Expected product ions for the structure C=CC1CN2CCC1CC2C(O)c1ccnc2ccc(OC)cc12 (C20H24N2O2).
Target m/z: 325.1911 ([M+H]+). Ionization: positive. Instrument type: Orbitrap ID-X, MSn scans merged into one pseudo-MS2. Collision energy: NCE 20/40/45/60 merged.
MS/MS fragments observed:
79.054[16]; 81.070[15]; 102.046[4]; 117.057[13]; 141.057[11];
143.073[4]; 160.075[17]; 166.065[4]; 169.052[11]; 172.076[19];
184.076[20]; 186.091[11]; 198.091[4]; 253.133[4]; 307.180[6];
325.191[100]
